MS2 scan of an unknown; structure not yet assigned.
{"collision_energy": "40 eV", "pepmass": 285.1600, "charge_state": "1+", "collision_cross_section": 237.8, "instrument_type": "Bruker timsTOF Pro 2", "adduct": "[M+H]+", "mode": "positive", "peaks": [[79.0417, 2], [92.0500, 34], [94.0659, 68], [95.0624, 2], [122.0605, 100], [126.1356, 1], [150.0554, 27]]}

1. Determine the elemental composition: C17H20N2O2
2. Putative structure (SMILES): Cc1ccc(OCC(=O)Nc2c(C)cc(C)cc2C)nc1
